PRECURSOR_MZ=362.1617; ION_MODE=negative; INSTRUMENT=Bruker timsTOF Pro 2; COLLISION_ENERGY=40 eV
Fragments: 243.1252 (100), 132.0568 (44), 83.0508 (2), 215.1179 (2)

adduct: [M-H]-
candidate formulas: C15H22ClN9 (+0.8 ppm), C11H27ClFN5O5 (+1.4 ppm), C20H21N5O2 (-1.5 ppm), C15H29F4NS2 (+3.4 ppm); 55 CHNOPSFCl formulas within 10 ppm
formula: C20H21N5O2
fragments: 243.1252 C13H15N4O-, 132.0568 C7H6N3-
smiles: O=C(Nc1ccc2[nH]ncc2c1)C1CCCN(C(=O)Nc2ccccc2)C1
